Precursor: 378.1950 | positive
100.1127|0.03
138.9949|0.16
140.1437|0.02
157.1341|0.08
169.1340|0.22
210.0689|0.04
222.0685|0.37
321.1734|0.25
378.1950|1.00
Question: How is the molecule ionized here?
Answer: [M+H]+
Question: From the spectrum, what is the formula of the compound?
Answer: C20H28ClN3O2
Question: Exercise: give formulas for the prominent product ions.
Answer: 321.1734 C18H26ClN2O+; 222.0685 C12H13ClNO+; 169.1340 C9H17N2O+
Question: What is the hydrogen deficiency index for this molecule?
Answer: 8
Question: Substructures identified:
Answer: amide, lactam, secondary amine, benzene ring, piperidine, aryl chloride
Question: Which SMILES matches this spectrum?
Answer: CCC1(CC)CNC(=O)C1NC1CCN(C(=O)c2ccccc2Cl)CC1
Question: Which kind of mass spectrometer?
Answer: Bruker timsTOF Pro 2
Question: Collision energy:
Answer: 20 eV
Question: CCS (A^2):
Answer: 184.2
